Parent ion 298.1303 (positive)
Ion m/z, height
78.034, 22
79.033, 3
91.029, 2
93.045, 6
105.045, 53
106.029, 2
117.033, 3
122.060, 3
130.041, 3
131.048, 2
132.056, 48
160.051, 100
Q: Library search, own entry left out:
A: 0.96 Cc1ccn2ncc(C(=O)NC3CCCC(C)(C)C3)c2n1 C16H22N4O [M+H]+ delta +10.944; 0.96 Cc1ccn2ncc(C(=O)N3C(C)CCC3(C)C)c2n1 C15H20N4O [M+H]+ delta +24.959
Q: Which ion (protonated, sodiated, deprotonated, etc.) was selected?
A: [M+H]+
Q: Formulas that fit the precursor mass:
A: C7H17ClFN9O (+0.5 ppm), C15H15N5O2 (+1.5 ppm), C11H20FNO7 (+2.2 ppm), C12H19ClF3N3 (+3.6 ppm), C14H20ClN3O2 (-4.6 ppm); 26 CHNOPSFCl formulas within 10 ppm
Q: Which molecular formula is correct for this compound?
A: C15H15N5O2
Q: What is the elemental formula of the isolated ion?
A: C15H16N5O2+
Q: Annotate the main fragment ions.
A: 160.051 C8H6N3O+, 132.056 C7H6N3+, 105.045 C6H5N2+
Q: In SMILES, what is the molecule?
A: N(Cc1cc(OC)ccn1)C(=O)c1cnn2ccc(C)nc12
Q: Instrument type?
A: Bruker timsTOF Pro 2
Q: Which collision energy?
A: 60 eV
Q: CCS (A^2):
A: 170.5
